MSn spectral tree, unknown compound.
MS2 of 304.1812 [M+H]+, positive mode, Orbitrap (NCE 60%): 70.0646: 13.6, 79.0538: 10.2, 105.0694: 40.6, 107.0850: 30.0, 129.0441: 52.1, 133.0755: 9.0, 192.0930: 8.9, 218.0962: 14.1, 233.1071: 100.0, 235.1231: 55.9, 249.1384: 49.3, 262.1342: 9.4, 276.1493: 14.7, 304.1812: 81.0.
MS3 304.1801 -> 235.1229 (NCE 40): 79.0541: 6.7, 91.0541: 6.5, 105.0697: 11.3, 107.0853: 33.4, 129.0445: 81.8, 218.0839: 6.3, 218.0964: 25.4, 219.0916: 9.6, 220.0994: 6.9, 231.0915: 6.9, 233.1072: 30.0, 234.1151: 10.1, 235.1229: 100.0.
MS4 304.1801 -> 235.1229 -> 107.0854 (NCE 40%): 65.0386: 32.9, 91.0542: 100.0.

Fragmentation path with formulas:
C20H22N3+ -(C4H7N)-> C16H15N2+ -(C8H4N2)-> C8H11+
1. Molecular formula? C20H21N3
2. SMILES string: Cc1ccc(-c2nnc(N3CCCC3)c3ccccc23)cc1C
